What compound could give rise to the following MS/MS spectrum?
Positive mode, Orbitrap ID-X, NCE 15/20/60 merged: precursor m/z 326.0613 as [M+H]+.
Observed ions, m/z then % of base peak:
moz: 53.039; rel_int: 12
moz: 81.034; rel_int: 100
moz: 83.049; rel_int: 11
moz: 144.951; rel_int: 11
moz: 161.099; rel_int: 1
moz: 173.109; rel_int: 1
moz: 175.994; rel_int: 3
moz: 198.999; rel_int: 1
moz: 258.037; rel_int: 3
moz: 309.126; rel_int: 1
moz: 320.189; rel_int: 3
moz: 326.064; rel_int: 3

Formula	C15H16ClNO3S
Groups	amide; furan; thiophene; aryl chloride
Smiles	O=C(c1ccc(Cl)s1)N(Cc1ccco1)C1CCOCC1
